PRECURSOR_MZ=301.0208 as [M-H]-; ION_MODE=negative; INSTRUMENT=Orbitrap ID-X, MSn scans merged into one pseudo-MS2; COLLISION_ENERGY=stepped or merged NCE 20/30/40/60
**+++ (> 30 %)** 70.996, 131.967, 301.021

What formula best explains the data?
C15H11ClN2OS
Inferred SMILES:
O=C(Nc1cccc2ccccc12)c1sc(Cl)nc1C
